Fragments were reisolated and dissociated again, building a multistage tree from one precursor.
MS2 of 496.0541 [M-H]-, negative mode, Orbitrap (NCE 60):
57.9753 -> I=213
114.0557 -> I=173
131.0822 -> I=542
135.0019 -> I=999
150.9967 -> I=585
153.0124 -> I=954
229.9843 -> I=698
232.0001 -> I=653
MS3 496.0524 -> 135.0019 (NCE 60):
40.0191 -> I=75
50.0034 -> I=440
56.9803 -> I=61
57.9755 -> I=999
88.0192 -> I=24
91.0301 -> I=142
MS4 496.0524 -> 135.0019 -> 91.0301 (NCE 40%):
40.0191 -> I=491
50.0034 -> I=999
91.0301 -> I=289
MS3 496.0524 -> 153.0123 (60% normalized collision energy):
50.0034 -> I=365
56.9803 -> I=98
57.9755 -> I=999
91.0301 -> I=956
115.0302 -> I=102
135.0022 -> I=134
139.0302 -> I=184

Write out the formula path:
C17H18N7O5S3- -(C11H15N5O5S2)-> C6H3N2S- -(CS)-> C5H3N2-
C17H18N7O5S3- -(C11H13N5O4S2)-> C6H5N2OS-
formula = C17H19N7O5S3
class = Organic acids and derivatives > Carboxylic acids and derivatives > Amino acids, peptides, and analogues
smiles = c1ccc(S(=O)(=O)Nc2ccsc2C(=O)NC(CCCN=C(N)N)C(=O)O)c2nsnc12
